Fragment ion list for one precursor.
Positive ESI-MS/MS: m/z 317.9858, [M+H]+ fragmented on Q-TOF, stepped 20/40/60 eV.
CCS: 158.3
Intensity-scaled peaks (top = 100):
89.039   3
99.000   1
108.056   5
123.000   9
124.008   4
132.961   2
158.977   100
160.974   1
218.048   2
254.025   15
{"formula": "C11H9Cl2N3O2S", "smiles": "O=S(=O)(Cc1ccc(Cl)cc1Cl)Nc1ncccn1"}
